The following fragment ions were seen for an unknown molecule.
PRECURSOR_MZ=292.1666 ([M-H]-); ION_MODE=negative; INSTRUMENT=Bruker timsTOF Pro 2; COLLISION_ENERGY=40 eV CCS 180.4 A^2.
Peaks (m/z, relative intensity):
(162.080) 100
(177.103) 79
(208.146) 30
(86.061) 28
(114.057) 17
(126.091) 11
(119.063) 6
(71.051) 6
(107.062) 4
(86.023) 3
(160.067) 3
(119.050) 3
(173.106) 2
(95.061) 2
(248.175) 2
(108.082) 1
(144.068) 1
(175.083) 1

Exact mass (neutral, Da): 293.1739. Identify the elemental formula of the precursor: C15H22N3O3-. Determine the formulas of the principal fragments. 208.146 C11H18N3O-, 177.103 C10H13N2O-, 162.080 C9H10N2O-, 114.057 C5H8NO2-, 86.061 C4H8NO-. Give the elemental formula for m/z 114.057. C5H8NO2-. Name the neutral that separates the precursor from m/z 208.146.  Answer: C4H4O2. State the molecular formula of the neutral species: C15H23N3O3. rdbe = 6. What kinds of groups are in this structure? carboxylic acid, amide, pyrazole. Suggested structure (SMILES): Cc1nn(C)c(C)c1CC(C)C(=O)N(CC(=O)O)C1CC1.
